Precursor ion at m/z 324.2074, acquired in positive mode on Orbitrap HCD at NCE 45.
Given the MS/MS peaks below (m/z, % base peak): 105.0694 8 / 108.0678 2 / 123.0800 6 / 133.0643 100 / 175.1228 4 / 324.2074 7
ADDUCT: [M+H]+
FORMULA: C20H25N3O
SMILES: Cc1ccc(C)c(C(=O)NCC2CCN(c3ccncc3)CC2)c1
